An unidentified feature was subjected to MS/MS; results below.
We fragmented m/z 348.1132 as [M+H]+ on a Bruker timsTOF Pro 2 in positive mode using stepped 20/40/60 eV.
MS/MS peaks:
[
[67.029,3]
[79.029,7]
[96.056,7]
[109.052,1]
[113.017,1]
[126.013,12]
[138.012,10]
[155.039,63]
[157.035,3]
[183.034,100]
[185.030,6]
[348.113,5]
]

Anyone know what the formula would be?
C15H17N5O3S
Compound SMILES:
Nc1cc(N)nc(SCC(=O)Nc2ccc3c(c2)OCCCO3)n1
